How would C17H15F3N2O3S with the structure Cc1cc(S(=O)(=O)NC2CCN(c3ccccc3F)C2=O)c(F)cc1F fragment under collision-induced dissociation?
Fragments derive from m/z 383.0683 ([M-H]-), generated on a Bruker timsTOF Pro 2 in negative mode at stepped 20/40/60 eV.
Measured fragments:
STRONG (> 30 %):
212.0191 [C9H7FNO2S-]; 383.0688 [C17H14F3N2O3S-]
MEDIUM (5–30 %):
107.0297 [C7H4F-]; 127.0363 [C7H5F2-]; 148.0565 [C9H7FN-]; 190.9983 [C7H5F2O2S-]; 232.0246 [C9H8F2NO2S-]; 240.0137 [C10H7FNO3S-]
WEAK (≤ 5 %):
173.0078 [C7H6FO2S-]; 363.0608 [C17H13F2N2O3S-]
